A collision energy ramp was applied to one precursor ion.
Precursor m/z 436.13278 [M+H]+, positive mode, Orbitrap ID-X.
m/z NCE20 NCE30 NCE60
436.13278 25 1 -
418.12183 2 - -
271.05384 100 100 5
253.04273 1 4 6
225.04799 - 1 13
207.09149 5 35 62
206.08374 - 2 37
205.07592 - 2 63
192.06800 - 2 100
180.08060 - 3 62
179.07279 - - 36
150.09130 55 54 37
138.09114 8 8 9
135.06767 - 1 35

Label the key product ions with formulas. 271.05384 C14H11N2O2S+; 225.04799 C13H9N2S+; 207.09149 C14H11N2+; 205.07592 C14H9N2+; 180.08060 C13H10N+; 150.09130 C9H12NO+; 135.06767 C8H9NO+
Assigned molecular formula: C23H21N3O4S
SMILES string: COc1ccc(C)cc1NC(=O)CN1N=C(c2ccccc2)c2ccccc2S1(=O)=O
